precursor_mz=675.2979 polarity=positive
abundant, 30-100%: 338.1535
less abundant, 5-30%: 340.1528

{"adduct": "[2M+H]+", "neutral_mass": "337.1460", "formula": "C16H23N3O3S", "instrument": "Bruker timsTOF Pro 2", "collision_energy": "20 eV", "ccs": "266.3"}
